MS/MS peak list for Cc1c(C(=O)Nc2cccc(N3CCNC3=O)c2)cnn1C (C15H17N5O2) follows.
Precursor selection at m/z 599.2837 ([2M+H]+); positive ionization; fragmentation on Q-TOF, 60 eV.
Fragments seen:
intermediate:
82.0279; 204.0817; 282.1363 [C15H16N5O+]
dominant:
97.0760 [C5H9N2+]; 123.0561 [C6H7N2O+]
